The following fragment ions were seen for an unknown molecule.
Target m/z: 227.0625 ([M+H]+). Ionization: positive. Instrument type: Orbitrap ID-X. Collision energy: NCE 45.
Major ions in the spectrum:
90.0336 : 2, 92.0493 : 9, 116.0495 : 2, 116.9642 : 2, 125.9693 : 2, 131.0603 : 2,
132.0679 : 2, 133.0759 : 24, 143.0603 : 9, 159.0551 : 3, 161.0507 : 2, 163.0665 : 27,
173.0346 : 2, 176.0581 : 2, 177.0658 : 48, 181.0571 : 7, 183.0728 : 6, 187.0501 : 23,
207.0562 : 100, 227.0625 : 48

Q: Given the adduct [M+H]+, what is the neutral mass? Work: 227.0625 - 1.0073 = 226.0552 Da.
Of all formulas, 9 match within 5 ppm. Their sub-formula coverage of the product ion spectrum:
C10H8F2N2O2 -0.7 ppm, 90%
C5H9ClF2N6 +3.1 ppm, 30%
C13H7FN2O +4.3 ppm, 21%
C6H15N2O3PS +5.0 ppm, 12%
The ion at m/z 181.0571 discriminates the candidates: C10H8F2N2O2 gives C9H7F2N2+, while C5H9ClF2N6 offers no subformula.
With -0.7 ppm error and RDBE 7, C10H8F2N2O2 fits the fragments better than the alternatives.
Peak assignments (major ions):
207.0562 C10H8FN2O2+, loss of hydrogen fluoride (FH)
187.0501 C10H7N2O2+, loss of F2H2
181.0571 C9H7F2N2+, loss of formic acid (or H2O + CO) (CH2O2)
177.0658 C9H9N2O2+, loss of CF2
163.0665 C9H8FN2+, loss of CHFO2
143.0603 C9H7N2+, loss of CH2F2O2
133.0759 C8H9N2+, loss of C2F2O2
Here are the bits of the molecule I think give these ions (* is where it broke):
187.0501 *C(*)c1nc2cc(C(=O)O)ccc2n1C
181.0571 *c1ccc2c(c1)nc(C(F)F)n2C
177.0658 *c1nc2cc(C(=O)O)ccc2n1C
133.0759 *c1ccc2c(c1)nc(*)n2C
Answer: C10H8F2N2O2, Cn1c(C(F)F)nc2cc(C(=O)O)ccc21
